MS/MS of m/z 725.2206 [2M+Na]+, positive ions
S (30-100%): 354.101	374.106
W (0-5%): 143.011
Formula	C17H19ClFN3O2
Instrument	Bruker timsTOF Pro 2
Collision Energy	60 eV
Ccs	271.8
